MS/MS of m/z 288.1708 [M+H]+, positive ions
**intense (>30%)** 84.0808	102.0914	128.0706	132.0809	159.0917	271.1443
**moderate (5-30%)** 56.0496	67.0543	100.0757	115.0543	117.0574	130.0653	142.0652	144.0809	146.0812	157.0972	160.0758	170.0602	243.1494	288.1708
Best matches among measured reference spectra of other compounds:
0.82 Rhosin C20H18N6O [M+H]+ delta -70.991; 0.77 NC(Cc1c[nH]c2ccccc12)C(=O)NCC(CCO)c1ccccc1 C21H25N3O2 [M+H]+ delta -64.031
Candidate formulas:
C7H23FN7O2P (+0.1 ppm), C16H21N3O2 (+0.5 ppm), C9H21N9S (-1.9 ppm); 8 CHNOPSFCl formulas within 5 ppm
Neutral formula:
C16H21N3O2
Neutral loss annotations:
H3N (ammonia) to 271.1443
Notable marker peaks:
159.0917 = tryptophan immonium, 130.0653 = indolylmethyl (quinolinium), 84.0808 = tetrahydropyridinium (piperidine type)
What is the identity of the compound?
(2R)-2-amino-1-(3-hydroxypiperidin-1-yl)-3-(1H-indol-3-yl)propan-1-one
Proposed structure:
C(N)(Cc1c[nH]c2ccccc12)C(=O)N1CCCC(O)C1
Instrument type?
Orbitrap ID-X
CE:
NCE 20/30/60 merged
